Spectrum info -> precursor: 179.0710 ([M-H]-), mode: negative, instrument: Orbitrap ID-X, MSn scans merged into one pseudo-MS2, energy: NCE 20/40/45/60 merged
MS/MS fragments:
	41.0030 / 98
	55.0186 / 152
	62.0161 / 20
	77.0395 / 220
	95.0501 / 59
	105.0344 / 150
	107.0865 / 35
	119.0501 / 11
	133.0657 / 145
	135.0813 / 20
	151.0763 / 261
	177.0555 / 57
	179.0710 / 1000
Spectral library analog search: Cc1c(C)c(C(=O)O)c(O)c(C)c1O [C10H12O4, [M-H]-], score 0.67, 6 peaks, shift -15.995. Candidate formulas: C8H14F2S (-0.8 ppm), C10H12O3 (-2.0 ppm), C5H13ClN4O (+2.7 ppm). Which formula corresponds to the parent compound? C10H12O3. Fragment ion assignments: 151.0763 C9H11O2-; 133.0657 C9H9O-; 105.0344 C7H5O-; 95.0501 C6H7O-; 77.0395 C6H5-. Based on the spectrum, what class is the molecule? Organic oxygen compounds > Organooxygen compounds > Carbonyl compounds. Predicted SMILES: CCc1cc(O)c(C)c(O)c1C=O.
